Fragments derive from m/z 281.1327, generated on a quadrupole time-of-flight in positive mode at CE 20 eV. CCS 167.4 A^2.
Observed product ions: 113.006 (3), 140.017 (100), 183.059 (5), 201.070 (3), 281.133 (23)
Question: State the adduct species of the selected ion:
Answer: [M+H]+
Question: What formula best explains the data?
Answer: C14H20N2O2S
Question: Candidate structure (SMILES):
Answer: NC(=O)c1csc(CN2CCOCC23CCCC3)c1
